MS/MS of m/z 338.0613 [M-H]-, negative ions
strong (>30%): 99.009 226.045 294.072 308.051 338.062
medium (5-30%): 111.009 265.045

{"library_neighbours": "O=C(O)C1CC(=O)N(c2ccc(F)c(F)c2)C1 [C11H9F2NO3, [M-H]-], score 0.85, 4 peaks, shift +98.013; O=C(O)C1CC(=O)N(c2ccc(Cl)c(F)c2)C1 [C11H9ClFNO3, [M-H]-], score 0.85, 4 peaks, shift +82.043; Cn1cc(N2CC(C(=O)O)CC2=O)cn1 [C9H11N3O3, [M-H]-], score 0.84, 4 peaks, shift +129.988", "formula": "C17H13N3O3S", "smiles": "c1(NC(=O)C2COC(=O)C2)ccc(-c2nc3ccccc3s2)cn1", "instrument": "Bruker timsTOF Pro 2", "collision_energy": "20 eV", "ccs": "183.8"}
